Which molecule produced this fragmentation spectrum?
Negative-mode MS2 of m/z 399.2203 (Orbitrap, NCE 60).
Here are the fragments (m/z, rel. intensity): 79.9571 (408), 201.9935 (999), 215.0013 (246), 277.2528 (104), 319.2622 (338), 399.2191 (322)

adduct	[M-H]-
neutral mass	400.2283
precursor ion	C21H35O5S-
fragments	319.2622 C21H35O2-, 201.9935 C7H6O5S-, 79.9571 O3S-
diagnostic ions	79.9571 = SO3 radical anion
formula	C21H36O5S
class	Organic sulfuric acids and derivatives / Arylsulfates
smiles	CC(C)CCCCCCCCCCCCc1cc(O)cc(OS(=O)(=O)O)c1
name	Panosialin wA
